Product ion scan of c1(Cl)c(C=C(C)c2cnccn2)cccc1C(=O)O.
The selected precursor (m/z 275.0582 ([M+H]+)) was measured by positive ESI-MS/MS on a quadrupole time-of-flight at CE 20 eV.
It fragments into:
+++ [above 30% of base peak]: 221.071 [C14H9N2O+] 239.082 [C14H11N2O2+] 257.048 [C14H10ClN2O+] 275.059 [C14H12ClN2O2+]
+ [below 5%]: 169.006 194.085 [C13H10N2+] 195.092 [C13H11N2+] 225.066 [C13H9N2O2+]
CCS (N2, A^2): 171.1
